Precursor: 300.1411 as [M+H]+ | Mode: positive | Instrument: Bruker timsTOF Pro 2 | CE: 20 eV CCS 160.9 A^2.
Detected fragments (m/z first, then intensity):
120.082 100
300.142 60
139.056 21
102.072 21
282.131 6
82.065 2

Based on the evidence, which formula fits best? C15H19F2NO3. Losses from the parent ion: H2O (water) to 282.131. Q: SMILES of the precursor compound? c1cc(OC)c(F)cc1CCC(=O)N1CC(F)CC1CO.
